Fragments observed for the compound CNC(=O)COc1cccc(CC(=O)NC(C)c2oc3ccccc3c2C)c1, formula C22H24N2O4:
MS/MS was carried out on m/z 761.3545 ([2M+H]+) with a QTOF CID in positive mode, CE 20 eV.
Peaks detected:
peak_mz = np.array([159.0810, 223.1081, 381.1819, 249.1245])
height = np.array([1.00, 0.54, 0.38, 0.15])
annotation = ["C11H11O+", "C11H15N2O3+", "C22H25N2O4+", "C13H17N2O3+"]
